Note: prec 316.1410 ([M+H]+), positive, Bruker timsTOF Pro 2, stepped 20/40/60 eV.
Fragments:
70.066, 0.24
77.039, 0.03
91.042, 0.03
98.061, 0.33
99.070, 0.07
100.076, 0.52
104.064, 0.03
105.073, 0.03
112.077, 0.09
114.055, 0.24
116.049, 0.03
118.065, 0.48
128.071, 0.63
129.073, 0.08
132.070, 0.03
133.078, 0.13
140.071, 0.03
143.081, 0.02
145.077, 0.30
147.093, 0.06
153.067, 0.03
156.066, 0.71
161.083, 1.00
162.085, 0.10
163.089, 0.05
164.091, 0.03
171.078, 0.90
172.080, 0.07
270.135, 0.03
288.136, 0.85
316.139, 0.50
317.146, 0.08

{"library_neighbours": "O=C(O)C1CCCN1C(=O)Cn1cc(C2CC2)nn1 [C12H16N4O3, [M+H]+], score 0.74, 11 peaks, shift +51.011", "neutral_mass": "315.1331", "candidate_formulas": "C15H17N5O3 (+1.9 ppm), C12H24ClF2N3S (-3.3 ppm), C12H21ClF3N3O (+3.8 ppm), C9H19F2N5O5 (-5.4 ppm), C15H20ClF2N3 (+7.4 ppm); 36 CHNOPSFCl formulas within 10 ppm", "formula": "C15H17N5O3", "diagnostic_ions": "77.039 = phenyl, 70.066 = pyrrolinium (proline/pyrrolidine immonium)", "smiles": "c1cc(C)ccc1-c1nnn(CC(=O)N2CCCC2C(=O)O)n1"}
